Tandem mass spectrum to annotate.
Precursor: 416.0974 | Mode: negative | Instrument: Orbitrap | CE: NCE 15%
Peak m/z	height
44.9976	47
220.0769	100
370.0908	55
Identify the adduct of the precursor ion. [M+HCOO]-
neutral_monoisotopic_mass: 371.0991
What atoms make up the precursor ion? C21H19FNO5S-
Fragment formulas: 370.0908 C20H17FNO3S-
Formula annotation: C20H18FNO3S
Predicted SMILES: O=C(NCC(O)c1ccc(-c2ccco2)s1)C1(c2ccc(F)cc2)CC1
